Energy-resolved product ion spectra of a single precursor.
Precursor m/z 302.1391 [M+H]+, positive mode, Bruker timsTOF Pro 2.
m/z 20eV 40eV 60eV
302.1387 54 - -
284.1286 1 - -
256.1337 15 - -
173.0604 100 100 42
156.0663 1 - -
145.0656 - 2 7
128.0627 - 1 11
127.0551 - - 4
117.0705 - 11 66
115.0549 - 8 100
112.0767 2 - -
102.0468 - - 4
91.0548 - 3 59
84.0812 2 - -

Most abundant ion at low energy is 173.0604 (C11H9O2+); at high energy it is 115.0549 (C9H7+).
formula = C17H19NO4
smiles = Cc1c(C(=O)N2CCC(C)(C(=O)O)C2)oc2c(C)cccc12
name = 1-(3,7-dimethyl-1-benzofuran-2-carbonyl)-3-methylpyrrolidine-3-carboxylic acid
